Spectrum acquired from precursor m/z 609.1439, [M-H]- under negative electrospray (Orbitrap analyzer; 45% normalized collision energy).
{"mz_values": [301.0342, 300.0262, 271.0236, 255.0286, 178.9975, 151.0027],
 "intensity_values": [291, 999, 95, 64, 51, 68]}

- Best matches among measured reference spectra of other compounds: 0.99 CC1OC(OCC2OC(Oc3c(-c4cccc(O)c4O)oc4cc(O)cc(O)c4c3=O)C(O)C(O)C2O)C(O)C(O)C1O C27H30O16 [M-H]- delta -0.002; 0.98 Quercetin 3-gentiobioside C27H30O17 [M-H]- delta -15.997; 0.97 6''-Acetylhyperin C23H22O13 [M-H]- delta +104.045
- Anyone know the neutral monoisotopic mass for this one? 610.1534
- Formulas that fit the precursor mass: C20H26F4N10O4S2 (-0.7 ppm), C17H32Cl2N8O12 (-0.8 ppm), C28H36ClF4O2PS2 (-1.2 ppm), C27H30O16 (-3.6 ppm); 508 CHNOPSFCl formulas within 5 ppm
- Which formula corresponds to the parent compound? C27H30O16
- 2D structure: CC1OC(OCC2OC(Oc3c(-c4ccc(O)c(O)c4)oc4cc(O)cc(O)c4c3=O)C(O)C(O)C2O)C(O)C(O)C1O
- What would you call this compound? RUTIN
